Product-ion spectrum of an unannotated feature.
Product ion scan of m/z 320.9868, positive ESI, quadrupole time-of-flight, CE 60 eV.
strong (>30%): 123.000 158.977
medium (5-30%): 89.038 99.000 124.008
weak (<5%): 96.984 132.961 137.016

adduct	[M+H]+
formula	C11H10Cl2N2O3S
groups	sulfone, benzene ring, aryl chloride
smiles	Cc1noc(CS(=O)(=O)Cc2c(Cl)cccc2Cl)n1
